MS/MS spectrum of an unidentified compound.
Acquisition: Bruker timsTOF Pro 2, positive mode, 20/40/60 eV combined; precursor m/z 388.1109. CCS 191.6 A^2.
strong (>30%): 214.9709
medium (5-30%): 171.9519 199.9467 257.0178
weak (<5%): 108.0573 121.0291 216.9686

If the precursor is [M+H]+, then M = 388.1109 - 1.0073 = 387.1036 Da.
Elemental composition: C17H26BrNO4, -2.3 ppm, RDBE 5.
Product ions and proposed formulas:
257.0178 C11H14BrO2+, loss of C6H13NO2
214.9709 C8H8BrO2+, loss of C9H19NO2
199.9467 C7H5BrO2+, loss of C10H22NO2
171.9519 C6H5BrO+, loss of C11H22NO3
What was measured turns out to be CCCOc1c(Br)cc(CNCC2(O)CCOCC2)cc1OC, i.e. C17H26BrNO4.
